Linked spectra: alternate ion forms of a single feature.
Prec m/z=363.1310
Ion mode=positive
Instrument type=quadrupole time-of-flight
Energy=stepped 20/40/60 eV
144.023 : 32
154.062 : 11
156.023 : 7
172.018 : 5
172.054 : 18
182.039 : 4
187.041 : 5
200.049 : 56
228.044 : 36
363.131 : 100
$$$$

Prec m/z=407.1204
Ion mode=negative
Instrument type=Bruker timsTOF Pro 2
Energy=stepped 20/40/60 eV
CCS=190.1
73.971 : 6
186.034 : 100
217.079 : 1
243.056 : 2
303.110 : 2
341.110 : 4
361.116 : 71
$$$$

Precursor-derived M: 362.1237 from 363.1310 as [M+H]+; 362.1222 from 407.1204 as [M+HCOO]-.
1. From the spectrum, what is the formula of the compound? C14H20F2N4O3S
2. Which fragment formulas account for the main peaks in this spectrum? from the [M+H]+ precursor, 228.044 C8H10N3O3S+, 200.049 C7H10N3O2S+, 172.054 C6H10N3OS+, 156.023 C5H6N3OS+, 144.023 C4H6N3OS+
3. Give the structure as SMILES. n1snc(OCC(=O)NCC2CCCC2(F)F)c1N1CCOCC1
